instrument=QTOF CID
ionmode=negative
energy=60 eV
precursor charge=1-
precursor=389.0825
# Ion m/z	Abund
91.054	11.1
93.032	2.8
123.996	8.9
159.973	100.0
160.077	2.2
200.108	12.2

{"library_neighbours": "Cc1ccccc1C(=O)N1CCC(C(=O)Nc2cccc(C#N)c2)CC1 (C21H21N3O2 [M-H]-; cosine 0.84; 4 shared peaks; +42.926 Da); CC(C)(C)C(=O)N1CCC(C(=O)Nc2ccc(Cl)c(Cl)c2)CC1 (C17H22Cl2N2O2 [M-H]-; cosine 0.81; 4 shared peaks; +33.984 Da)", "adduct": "[M-H]-", "formula": "C20H20Cl2N2O2", "rdbe": "11", "smiles": "Cc1ccc(C(=O)N2CCC(C(=O)Nc3ccc(Cl)c(Cl)c3)CC2)cc1"}
